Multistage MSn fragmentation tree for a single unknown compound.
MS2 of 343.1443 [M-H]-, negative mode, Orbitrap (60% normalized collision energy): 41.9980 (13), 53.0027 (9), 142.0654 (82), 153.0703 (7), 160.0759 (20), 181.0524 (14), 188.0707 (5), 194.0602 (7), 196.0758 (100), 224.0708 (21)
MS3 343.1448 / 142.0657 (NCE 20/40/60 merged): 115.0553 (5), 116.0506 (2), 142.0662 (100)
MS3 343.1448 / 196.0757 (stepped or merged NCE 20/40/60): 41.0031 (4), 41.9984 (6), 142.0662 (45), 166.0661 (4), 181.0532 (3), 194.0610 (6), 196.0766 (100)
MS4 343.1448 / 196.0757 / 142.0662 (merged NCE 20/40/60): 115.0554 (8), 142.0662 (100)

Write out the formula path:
C22H19N2O2-, minus C12H11NO2 gives C10H8N-
C22H19N2O2-, minus C9H9NO gives C13H10NO-, minus C3H2O gives C10H8N-
formula	C22H20N2O2
smiles	Cc1ccccc1N1CC(C(=O)Nc2ccc3ccccc3c2)CC1=O
